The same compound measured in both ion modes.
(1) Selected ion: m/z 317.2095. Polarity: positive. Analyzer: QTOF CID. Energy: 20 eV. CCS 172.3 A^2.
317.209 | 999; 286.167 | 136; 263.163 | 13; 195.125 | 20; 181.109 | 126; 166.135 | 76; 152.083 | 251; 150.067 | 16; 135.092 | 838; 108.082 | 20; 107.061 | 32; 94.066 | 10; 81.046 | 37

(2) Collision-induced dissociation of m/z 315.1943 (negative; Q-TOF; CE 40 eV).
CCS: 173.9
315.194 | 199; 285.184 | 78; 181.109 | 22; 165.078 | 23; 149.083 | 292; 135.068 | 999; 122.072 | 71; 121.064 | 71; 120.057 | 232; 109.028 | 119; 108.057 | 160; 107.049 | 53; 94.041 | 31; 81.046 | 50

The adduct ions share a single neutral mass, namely 316.2022 from 317.2095 as [M+H]+, 316.2016 from 315.1943 as [M-H]-.
formula	C16H24N6O
fragments	from the [M+H]+ precursor, 286.167 C15H20N5O+; 181.109 C8H13N4O+; 166.135 C9H16N3+; 152.083 C7H10N3O+; 135.092 C8H11N2+
smiles	CN(Cc1ccnn1CC1CC1)CC1OCCC1c1ncn[nH]1
